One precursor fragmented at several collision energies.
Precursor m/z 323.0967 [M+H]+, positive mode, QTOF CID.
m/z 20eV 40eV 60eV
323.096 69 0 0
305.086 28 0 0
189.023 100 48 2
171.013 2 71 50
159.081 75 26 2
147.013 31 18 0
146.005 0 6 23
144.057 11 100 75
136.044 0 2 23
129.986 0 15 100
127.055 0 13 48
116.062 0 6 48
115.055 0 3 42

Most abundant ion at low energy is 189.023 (C7H7ClFN2O+); at high energy it is 129.986 (C5H2ClFN+).
{"formula": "C16H16ClFN2O2", "smiles": "COc1cccc(C2CC(O)CN2c2ncc(Cl)cc2F)c1", "name": "1-(5-chloro-3-fluoropyridin-2-yl)-5-(3-methoxyphenyl)pyrrolidin-3-ol"}
